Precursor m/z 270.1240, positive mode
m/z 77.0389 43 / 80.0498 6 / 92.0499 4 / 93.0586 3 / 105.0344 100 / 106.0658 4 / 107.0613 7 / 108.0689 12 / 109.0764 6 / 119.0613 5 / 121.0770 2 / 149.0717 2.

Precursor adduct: [M+H]+. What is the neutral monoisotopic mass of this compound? 269.1164. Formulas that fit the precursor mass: C15H15N3O2 (+1.1 ppm), C8H15N9S (-1.4 ppm), C9H21Cl2N5 (-2.5 ppm), C7H19N5O4S (+3.5 ppm), C14H20ClNO2 (-5.7 ppm); 20 CHNOPSFCl formulas within 10 ppm. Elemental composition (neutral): C15H15N3O2. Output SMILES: O=C(CNC(=O)c1ccccc1)NCc1ccncc1. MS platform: Bruker timsTOF Pro 2. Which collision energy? 40 eV. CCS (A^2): 167.5.
